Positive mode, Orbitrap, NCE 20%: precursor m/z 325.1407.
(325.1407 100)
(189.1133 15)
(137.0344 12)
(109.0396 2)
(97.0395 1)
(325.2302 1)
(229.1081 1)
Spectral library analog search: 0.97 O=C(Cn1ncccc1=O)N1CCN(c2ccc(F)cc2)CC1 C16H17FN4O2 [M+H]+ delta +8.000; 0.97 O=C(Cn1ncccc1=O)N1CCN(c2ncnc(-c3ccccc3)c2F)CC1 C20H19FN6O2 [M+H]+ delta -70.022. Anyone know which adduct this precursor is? [M+H]+. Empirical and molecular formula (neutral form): C16H16N6O2. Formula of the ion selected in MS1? C16H17N6O2+. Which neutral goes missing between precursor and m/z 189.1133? C6H4N2O2. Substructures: amide, pyridine, pyrazole. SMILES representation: Cn1cc(-c2cc(CNC(=O)Cn3ncccc3=O)ccn2)cn1.
